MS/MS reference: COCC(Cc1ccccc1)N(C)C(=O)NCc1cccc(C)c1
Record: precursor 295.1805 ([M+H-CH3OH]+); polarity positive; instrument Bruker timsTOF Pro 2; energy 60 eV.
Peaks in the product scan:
# intense, >30%
77.039 [C6H5+] / 103.055 [C8H7+] / 105.070 [C8H9+]
# moderate, 5-30%
79.053 [C6H7+] / 91.057 / 115.053 [C9H7+]
Ion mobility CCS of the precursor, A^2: 173.1
